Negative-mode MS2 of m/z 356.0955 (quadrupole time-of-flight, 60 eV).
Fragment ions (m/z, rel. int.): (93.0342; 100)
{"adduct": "[M-H]-", "neutral_mass": "357.1035", "candidate_formulas": "C19H19NO4S (-2.0 ppm), C15H12F5N5 (+4.2 ppm), C16H20FNO5S (-5.2 ppm); 97 CHNOPSFCl formulas within 10 ppm", "formula": "C19H19NO4S", "rdbe": "11", "groups": "methoxy, sulfonamide, benzene ring", "smiles": "COc1ccc(S(=O)(=O)NCCOc2ccccc2)c2ccccc12"}
